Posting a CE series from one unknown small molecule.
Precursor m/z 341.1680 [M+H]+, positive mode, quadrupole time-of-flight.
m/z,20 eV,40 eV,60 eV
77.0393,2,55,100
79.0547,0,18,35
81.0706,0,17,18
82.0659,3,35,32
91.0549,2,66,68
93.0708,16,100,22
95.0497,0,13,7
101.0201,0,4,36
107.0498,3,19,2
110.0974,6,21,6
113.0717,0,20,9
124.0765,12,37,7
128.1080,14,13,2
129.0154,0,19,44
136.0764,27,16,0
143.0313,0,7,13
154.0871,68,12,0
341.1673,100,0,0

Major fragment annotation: 143.0313 C7H5F2O+; 129.0154 C6H3F2O+; 128.1080 C7H14NO+; 113.0717 C5H9N2O+; 110.0974 C7H12N+; 101.0201 C5H3F2+; 95.0497 C6H7O+; 82.0659 C5H8N+. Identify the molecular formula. C17H22F2N2O3. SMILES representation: CC(COc1ccc(F)cc1F)NC(=O)N1CCC2(CCO2)CC1.
